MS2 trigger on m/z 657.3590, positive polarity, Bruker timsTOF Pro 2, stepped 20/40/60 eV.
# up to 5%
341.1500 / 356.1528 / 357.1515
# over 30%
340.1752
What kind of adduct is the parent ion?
[2M+Na]+
Monoisotopic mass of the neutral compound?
317.1852
Which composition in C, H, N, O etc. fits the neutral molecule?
C16H23N5O2
